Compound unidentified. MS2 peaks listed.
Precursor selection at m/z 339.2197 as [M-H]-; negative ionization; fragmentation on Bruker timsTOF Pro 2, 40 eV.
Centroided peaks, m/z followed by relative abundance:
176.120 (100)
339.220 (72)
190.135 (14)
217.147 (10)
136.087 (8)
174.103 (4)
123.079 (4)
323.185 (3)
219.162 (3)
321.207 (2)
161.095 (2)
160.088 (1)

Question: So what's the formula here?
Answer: C20H28N4O
Question: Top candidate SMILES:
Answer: OCc1ccc(CN2CC(c3nc(C(C)C)n[nH]3)C(C3CC3)C2)cc1
